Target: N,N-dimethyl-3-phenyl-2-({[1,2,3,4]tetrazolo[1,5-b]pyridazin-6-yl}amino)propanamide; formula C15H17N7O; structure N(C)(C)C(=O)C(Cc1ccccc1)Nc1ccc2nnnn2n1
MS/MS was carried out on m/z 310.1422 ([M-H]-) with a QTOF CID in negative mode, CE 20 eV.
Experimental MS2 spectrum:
mz,intensity
78.0212,85
131.0502,999
176.1078,853
219.0874,466
310.1426,977
Collision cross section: 183.9
